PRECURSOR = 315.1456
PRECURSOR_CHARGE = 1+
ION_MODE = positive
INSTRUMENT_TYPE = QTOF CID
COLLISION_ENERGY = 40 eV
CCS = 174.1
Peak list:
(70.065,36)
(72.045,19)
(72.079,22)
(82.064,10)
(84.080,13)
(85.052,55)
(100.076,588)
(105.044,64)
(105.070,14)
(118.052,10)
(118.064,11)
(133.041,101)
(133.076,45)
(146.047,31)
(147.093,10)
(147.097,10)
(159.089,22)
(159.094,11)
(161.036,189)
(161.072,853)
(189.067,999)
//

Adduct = [M+H]+
Formula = C16H18N4O3
Smiles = CCn1c(=O)[nH]c2ccc(C(=O)N3CC(=O)N(C)C4CC43)cc21
